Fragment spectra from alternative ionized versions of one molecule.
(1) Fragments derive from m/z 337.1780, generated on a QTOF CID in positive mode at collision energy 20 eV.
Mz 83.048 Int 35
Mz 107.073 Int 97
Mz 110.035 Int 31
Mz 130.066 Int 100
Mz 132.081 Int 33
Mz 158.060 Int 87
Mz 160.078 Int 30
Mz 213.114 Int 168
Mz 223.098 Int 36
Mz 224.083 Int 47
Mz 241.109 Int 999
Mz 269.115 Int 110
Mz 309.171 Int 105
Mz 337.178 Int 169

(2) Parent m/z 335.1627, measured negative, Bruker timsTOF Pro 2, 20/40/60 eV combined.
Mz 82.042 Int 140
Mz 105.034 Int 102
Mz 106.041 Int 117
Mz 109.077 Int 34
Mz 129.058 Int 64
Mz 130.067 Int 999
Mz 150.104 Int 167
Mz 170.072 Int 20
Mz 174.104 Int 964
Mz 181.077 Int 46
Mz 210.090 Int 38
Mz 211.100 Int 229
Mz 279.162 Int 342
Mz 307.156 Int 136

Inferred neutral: 336.1707 from 337.1780 as [M+H]+, 336.1700 from 335.1627 as [M-H]-
FORMULA	C18H20N6O
FRAGMENTS	from the [M-H]- precursor, 150.104 C8H12N3-; 109.077 C6H9N2-; 106.041 C5H4N3-; 82.042 C3H4N3-
SMILES	Cc1cccc(-n2cc(C(=O)Nc3ccnn3C3CCCC3)nn2)c1
